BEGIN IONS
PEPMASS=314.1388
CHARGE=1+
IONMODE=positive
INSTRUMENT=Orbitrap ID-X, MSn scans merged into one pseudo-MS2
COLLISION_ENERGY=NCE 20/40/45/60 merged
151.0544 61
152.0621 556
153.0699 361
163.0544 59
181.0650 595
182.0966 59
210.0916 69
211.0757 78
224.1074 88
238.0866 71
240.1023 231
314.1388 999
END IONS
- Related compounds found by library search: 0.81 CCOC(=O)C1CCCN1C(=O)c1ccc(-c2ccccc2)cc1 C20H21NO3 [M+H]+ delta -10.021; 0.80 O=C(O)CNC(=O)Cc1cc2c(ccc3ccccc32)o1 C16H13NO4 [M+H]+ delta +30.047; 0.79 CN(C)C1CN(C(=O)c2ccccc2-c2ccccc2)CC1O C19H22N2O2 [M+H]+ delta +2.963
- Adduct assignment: [M+H-H2O]+
- Formula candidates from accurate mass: C18H21NO5 (+0.3 ppm), C10H23ClFN5O4 (-0.5 ppm), C10H25N3O7S (+2.3 ppm), C15H22FNO6 (-3.1 ppm), C12H22N5O4P (+3.5 ppm); 21 CHNOPSFCl formulas within 5 ppm
- From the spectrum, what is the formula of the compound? C18H21NO5
- Precursor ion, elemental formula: C18H20NO4+
- Peak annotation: 240.1023 C15H14NO2+; 224.1074 C15H14NO+; 181.0650 C13H9O+
- Natural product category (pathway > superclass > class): Alkaloids / Tyrosine alkaloids / Amarylidaceae alkaloids
- SMILES: COC1C=CC23c4cc5c(cc4COC2(O)CN(C)C3C1)OCO5
- Record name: Tazettine
